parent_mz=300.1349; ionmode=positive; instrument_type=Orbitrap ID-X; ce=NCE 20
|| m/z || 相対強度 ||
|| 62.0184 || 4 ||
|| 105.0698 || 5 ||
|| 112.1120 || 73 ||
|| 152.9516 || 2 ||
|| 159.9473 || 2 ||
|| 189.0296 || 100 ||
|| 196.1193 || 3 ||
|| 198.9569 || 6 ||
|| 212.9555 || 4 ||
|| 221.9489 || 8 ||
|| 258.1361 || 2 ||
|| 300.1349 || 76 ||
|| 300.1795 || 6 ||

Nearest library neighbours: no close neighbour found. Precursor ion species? [M+H-H2O]+. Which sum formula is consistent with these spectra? C16H19N3O4. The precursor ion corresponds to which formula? C16H18N3O3+. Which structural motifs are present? amide; alcohol; benzene ring; pyrrolidine. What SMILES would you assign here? CC(C)(O)C1CCCN1C(=O)c1ccc2[nH]c(=O)c(=O)[nH]c2c1.
